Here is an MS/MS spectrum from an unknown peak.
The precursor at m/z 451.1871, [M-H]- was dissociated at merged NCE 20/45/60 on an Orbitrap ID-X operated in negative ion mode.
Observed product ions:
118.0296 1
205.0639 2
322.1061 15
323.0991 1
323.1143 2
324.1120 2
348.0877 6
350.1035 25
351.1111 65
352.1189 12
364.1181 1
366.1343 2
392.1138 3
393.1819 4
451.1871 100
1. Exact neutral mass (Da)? 452.1961
2. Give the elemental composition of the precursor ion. C26H23N6O2-
3. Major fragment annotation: 393.1819 C24H21N6-, 392.1138 C23H14N5O2-, 352.1189 C21H14N5O-, 350.1035 C21H12N5O-
4. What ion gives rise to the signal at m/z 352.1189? C21H14N5O-
5. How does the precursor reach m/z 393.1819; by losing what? C2H2O2
6. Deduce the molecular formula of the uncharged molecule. C26H24N6O2
7. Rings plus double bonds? 18
8. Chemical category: Organoheterocyclic compounds > Diazanaphthalenes > Benzodiazines
9. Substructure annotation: amide, aniline nitrogen, benzene ring, pyrazole, pyrimidine
10. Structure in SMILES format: CC(C)NC(=O)COc1cccc(-c2nc(Nc3ccc4[nH]ncc4c3)c3ccccc3n2)c1
